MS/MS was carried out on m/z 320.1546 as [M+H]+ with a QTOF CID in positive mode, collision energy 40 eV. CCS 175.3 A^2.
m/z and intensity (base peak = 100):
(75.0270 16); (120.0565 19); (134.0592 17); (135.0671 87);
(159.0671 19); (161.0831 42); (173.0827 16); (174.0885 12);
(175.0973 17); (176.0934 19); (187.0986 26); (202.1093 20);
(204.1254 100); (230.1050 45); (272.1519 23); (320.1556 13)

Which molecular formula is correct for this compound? C15H21N5OS
Assigned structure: CSC(C)CC(=O)N1CCC(Nc2ccc3nccn3n2)C1
